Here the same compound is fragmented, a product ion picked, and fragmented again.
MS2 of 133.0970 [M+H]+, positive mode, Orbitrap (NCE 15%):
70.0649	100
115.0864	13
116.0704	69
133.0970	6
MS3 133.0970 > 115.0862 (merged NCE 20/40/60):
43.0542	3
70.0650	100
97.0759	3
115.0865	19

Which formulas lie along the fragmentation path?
C5H13N2O2+ -(H2O)-> C5H11N2O+
Formula	C5H12N2O2
Class	Carboxylic acids and derivatives / Amino acids, peptides, and analogues
Smiles	NCCCC(N)C(=O)O
Name	D-ornithine
Reported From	Caenorhabditis elegans, Homo sapiens and others
